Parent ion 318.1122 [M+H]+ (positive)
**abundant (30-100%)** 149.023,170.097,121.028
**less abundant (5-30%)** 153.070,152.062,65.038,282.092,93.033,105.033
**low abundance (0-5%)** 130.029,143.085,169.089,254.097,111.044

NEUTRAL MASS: 317.1052
FORMULA: C20H15NO3
CLASS: Benzenoids > Benzene and substituted derivatives > Anilides
SMILES: O=C(O)c1ccccc1C(=O)Nc1ccc(-c2ccccc2)cc1
NAME: Kartogenin
INSTRUMENT: Orbitrap ID-X
COLLISION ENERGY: 60% (normalized)
